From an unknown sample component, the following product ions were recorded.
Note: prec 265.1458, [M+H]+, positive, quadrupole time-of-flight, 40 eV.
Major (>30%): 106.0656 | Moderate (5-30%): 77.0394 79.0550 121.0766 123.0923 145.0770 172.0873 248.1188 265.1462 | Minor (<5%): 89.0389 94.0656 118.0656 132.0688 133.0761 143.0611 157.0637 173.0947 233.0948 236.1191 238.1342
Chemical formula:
C16H16N4
What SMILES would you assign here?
Cc1ccc2ncnc(NCc3cccc(C)n3)c2c1
